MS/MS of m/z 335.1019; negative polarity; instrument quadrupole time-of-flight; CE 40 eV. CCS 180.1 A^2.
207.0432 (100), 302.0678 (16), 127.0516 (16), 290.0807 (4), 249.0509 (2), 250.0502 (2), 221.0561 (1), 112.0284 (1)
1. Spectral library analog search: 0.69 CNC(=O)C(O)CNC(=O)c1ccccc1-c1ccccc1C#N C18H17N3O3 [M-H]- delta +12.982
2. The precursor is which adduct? [M-H]-
3. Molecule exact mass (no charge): 336.1086
4. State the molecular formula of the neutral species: C17H15F3N2O2
5. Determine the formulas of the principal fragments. 302.0678 C16H9F3N2O-, 290.0807 C16H11F3NO-, 207.0432 C12H6F3-, 127.0516 C5H7N2O2-
6. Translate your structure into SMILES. CC(C)(NC(=O)c1ccc(-c2cc(F)c(F)c(F)c2)cc1)C(N)=O
7. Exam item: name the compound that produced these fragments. 2-methyl-2-({3',4',5'-trifluoro-[1,1'-biphenyl]-4-yl}formamido)propanamide
